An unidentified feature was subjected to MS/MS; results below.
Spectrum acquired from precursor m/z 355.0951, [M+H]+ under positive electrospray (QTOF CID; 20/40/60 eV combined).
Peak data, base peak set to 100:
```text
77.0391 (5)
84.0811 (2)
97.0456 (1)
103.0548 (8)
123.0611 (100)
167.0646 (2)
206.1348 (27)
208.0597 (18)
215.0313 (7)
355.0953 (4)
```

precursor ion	C16H20FN2O2S2+
fragments	208.0597 C11H11FNS+; 123.0611 C8H8F+; 77.0391 C6H5+
diagnostic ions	77.0391 = phenyl
formula	C16H19FN2O2S2
smiles	c1cc(CS(=O)(=O)N2CCCCC2c2nccs2)cc(F)c1C
name	1-[(3-fluoro-4-methylphenyl)methanesulfonyl]-2-(1,3-thiazol-2-yl)piperidine
